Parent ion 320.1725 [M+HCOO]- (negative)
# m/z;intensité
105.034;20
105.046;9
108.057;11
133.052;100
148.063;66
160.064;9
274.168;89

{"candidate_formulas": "C14H21N5O (-1.1 ppm), C9H21F4N5 (+3.6 ppm), C12H26N3O2P (-7.1 ppm); 8 CHNOPSFCl formulas within 10 ppm", "formula": "C14H21N5O", "fragments": "274.168 C14H20N5O-; 160.064 C7H6N5-; 148.063 C6H6N5-; 133.052 C6H5N4-", "smiles": "Cc1nnc2ccc(NCC3CCOC(C)(C)C3)nn12", "instrument": "Bruker timsTOF Pro 2", "collision_energy": "40 eV", "ccs": "256.1"}
